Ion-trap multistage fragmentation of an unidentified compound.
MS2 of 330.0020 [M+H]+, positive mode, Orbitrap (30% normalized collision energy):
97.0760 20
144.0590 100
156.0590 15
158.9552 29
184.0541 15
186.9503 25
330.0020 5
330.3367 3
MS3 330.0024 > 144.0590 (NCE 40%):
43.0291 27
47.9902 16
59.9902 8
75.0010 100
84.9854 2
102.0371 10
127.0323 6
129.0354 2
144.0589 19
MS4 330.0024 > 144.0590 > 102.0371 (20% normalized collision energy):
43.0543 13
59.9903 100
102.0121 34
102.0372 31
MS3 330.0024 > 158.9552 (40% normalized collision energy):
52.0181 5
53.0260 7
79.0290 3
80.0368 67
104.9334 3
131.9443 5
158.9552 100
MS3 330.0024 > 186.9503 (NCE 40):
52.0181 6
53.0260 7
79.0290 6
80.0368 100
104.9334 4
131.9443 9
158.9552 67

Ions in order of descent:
C10H13BrN5OS+ -(C5H3BrN2O)-> C5H10N3S+ -(CH2N2)-> C4H8NS+
C10H13BrN5OS+ -(C6H9N3OS)-> C4H4BrN2+
C10H13BrN5OS+ -(C5H9N3S)-> C5H4BrN2O+
Top-ranked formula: C10H12BrN5OS
Tentative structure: CC(C)c1nnc(NC(=O)Cn2cc(Br)cn2)s1
